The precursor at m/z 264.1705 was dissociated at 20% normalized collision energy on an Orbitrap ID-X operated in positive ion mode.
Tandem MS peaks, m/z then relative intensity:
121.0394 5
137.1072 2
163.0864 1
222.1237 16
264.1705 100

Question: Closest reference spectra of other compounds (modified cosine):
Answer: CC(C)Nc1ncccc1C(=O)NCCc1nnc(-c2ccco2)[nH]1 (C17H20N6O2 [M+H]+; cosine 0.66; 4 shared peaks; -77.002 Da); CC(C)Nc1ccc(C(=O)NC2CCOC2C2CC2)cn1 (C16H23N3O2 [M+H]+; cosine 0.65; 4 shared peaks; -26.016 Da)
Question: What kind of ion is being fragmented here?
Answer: [M+H]+
Question: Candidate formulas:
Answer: C14H21N3O2 (-0.6 ppm), C9H22ClN7 (+2.7 ppm), C7H21N9S (-3.2 ppm); 4 CHNOPSFCl formulas within 5 ppm
Question: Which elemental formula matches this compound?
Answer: C14H21N3O2
Question: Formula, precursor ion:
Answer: C14H22N3O2+
Question: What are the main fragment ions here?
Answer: 222.1237 C11H16N3O2+; 121.0394 C6H5N2O+
Question: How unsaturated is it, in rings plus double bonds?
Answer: 6
Question: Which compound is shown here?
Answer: N-(3-methyloxolan-3-yl)-6-[(propan-2-yl)amino]pyridine-3-carboxamide
Question: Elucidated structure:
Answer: CC(C)Nc1ccc(C(=O)NC2(C)CCOC2)cn1
